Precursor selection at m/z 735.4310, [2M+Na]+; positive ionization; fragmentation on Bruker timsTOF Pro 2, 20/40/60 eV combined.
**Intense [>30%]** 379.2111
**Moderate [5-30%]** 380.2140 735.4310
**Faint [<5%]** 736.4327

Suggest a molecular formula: C20H28N4O2. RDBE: 9.
